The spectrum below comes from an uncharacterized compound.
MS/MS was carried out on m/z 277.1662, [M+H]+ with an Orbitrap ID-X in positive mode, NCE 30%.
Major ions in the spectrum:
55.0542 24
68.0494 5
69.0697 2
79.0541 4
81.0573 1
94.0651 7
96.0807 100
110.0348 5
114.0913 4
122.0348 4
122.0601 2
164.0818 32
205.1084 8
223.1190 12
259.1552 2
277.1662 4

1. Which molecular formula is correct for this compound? C14H20N4O2
2. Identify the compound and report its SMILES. O=C(Nc1cnn(CC2CC2)c1)N1CC(O)C2(CC2)C1
